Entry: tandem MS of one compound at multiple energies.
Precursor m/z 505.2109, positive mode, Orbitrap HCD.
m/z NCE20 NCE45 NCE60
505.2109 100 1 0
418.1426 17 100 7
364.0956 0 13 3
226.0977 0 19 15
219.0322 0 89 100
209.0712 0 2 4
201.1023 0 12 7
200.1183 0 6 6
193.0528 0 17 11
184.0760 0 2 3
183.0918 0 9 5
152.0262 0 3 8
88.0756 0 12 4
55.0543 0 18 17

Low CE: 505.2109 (C27H30ClN6O2+) most intense. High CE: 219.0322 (C11H8ClN2O+) most intense.
adduct	[M+H]+
formula	C27H29ClN6O2
class	Benzene and substituted derivatives / Anilides
smiles	c1(N2CCC(N3CCOCC3)CC2)ccc(NC(=O)c2cnn(-c3ccc(Cl)cc3)c2C)cc1C#N
